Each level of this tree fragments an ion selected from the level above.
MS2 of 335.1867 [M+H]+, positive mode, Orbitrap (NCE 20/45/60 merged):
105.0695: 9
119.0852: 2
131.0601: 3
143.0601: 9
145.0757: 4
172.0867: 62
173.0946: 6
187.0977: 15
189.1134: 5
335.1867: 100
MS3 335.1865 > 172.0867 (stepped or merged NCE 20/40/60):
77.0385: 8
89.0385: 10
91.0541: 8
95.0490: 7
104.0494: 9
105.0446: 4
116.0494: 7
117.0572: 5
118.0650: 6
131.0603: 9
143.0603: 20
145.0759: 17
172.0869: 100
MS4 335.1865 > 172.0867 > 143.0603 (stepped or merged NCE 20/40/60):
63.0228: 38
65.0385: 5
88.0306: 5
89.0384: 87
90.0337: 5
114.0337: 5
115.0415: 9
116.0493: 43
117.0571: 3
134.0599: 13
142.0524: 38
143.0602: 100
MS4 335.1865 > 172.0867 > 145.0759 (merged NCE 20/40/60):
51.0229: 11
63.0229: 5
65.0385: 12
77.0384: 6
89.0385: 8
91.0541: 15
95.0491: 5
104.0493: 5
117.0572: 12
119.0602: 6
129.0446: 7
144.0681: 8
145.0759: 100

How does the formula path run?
C20H23N4O+ -(C10H13NO)-> C10H10N3+ -(CH3N)-> C9H7N2+
C20H23N4O+ -(C10H13NO)-> C10H10N3+ -(CHN)-> C9H9N2+
Assigned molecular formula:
C20H22N4O
Output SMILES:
Cc1ccccc1CCC(=O)NCc1ccc(-c2cnn(C)c2)nc1
